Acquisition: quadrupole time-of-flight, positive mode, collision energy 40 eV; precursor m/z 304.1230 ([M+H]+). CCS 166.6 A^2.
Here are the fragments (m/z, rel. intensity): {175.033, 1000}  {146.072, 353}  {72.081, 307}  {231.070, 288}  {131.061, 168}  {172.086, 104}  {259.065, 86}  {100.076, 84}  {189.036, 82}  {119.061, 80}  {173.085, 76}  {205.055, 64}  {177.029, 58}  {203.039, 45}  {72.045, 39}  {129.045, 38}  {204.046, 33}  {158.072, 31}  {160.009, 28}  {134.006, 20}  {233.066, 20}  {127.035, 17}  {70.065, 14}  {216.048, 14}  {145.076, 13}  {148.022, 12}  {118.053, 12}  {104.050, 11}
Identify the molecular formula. C14H17N5OS. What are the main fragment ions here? 259.065 C12H11N4OS+, 231.070 C11H11N4S+, 205.055 C9H9N4S+, 100.076 C5H10NO+, 72.081 C4H10N+. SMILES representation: n1nc(SC(C)C(=O)N(C)C)n2c3ccccc3n(C)c12.
